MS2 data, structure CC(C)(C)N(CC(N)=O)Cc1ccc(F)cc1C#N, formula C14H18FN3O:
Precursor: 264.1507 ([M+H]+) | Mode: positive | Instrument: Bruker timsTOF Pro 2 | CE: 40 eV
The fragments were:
134.0411 | 100 (C8H5FN+)
163.0659 | 28 (C9H8FN2+)
191.0640 | 6
150.0590 | 2 (C8H7FN2+)
CCS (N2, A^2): 157.6
